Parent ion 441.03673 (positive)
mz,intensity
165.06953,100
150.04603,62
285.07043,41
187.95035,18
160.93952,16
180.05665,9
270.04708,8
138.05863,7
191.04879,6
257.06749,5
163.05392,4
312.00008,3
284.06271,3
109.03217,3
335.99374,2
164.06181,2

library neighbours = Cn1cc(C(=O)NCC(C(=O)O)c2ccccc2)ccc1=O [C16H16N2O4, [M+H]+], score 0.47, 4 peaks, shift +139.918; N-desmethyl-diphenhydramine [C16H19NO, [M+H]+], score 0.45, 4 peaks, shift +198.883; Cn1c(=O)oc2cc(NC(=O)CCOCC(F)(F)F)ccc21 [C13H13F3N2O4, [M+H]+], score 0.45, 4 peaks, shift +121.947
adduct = [M+H]+
formula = C17H15BrF2N4O3
precursor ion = C17H16BrF2N4O3+
fragments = 187.95035 C6H4BrFN+; 180.05665 C8H7FN3O+
rdbe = 11
smiles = Cn1cnc2c(F)c(Nc3ccc(Br)cc3F)c(C(=O)NOCCO)cc21
name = Binimetinib
instrument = Orbitrap ID-X
collision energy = 60% (normalized)
